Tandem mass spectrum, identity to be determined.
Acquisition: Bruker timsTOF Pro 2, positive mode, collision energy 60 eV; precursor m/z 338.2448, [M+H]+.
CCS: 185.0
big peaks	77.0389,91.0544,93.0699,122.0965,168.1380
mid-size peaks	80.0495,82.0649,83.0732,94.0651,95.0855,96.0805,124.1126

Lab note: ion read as [M+H]+, so M = 338.2448 - 1.0073 = 337.2375 Da.
16 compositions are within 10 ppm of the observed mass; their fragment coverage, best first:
C18H31N3O3 +2.9 ppm, 100%
C16H28FN7 -4.4 ppm, 100%
C23H31NO -9.0 ppm, 100%
C11H31N9OS +0.9 ppm, 27%
C12H32N7O2P +6.0 ppm, 27%
Tie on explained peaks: C18H31N3O3 vs C16H28FN7. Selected C18H31N3O3 at +2.9 ppm, RDBE 5.
Taking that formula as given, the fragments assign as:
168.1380 C10H18NO+, loss of C8H14N2O2
122.0965 C8H12N+, loss of C10H20N2O3
93.0699 C7H9+, loss of C11H23N3O3
91.0544 C7H7+, loss of C11H25N3O3
82.0649 C5H8N+, loss of C13H24N2O3
80.0495 C5H6N+, loss of C13H26N2O3
77.0389 C6H5+, loss of C12H27N3O3
Assign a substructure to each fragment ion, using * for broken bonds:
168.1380 *CN1CCC2(CC(OCC)C2)C1
122.0965 *CN1CCC2(CC(*)C2)C1
82.0649 *C1CCCN(*)C1
80.0495 *C1CCCN(*)C1
All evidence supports C18H31N3O3 with the connectivity CCOC1CC2(CCN(CC(=O)N3CCCC(NC(C)=O)C3)C2)C1.
